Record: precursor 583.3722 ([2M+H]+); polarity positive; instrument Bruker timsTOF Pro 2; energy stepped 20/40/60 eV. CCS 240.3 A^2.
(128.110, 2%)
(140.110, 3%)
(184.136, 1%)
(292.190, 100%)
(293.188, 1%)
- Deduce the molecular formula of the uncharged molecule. C17H25NO3
- What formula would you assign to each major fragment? 292.190 C17H26NO3+
- Structure, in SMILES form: COCC1(C)CCN(C(=O)CCOc2cccc(C)c2)C1
